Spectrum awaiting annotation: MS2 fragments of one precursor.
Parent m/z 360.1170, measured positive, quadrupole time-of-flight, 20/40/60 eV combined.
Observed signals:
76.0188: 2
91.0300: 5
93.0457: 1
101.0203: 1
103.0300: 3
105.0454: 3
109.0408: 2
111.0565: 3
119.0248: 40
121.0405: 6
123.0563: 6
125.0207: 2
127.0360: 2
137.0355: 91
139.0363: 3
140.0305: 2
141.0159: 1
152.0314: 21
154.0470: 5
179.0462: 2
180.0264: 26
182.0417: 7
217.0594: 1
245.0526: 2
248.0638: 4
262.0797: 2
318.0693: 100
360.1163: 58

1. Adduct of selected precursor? [M+H]+
2. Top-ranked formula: C18H15F2N3O3
3. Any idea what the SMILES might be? CC(C)Oc1ccc(NC(=O)c2cc(-c3c(F)cccc3F)no2)cn1
